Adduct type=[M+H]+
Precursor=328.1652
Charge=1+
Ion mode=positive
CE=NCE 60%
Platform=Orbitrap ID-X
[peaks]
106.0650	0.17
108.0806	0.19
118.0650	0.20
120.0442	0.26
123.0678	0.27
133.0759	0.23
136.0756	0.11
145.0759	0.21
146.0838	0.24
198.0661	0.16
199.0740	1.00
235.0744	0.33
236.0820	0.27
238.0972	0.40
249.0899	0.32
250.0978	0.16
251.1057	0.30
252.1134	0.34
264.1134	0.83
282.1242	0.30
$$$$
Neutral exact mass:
327.1583
What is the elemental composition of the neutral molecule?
C18H21N3O3
Identify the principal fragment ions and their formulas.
282.1242 C16H16N3O2+, 264.1134 C16H14N3O+, 252.1134 C15H14N3O+, 238.0972 C14H12N3O+, 236.0820 C14H10N3O+, 199.0740 C11H9N3O+, 123.0678 C7H9NO+, 120.0442 C7H6NO+
Output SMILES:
CCOc1ccccc1NC(=O)c1cc(C2CCOCC2)ncn1
